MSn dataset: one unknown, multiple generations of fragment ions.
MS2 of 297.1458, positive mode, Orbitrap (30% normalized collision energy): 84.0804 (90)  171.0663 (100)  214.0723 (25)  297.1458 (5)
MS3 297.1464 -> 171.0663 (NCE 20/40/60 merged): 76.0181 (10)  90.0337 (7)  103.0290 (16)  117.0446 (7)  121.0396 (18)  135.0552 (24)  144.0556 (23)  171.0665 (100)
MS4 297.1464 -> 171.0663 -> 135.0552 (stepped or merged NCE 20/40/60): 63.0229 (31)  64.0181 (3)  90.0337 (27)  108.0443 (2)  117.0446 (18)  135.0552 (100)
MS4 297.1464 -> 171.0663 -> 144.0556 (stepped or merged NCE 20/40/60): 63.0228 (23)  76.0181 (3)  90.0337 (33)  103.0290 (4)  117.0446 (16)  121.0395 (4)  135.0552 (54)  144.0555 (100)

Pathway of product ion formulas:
C15H17N6O+ -(C6H10N2O)-> C9H7N4+ -(CHN)-> C8H6N3+
Adduct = [M+H]+
Formula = C15H16N6O
Smiles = CN1CCCC1c1nc(-c2ccnc(-n3ccnc3)c2)no1
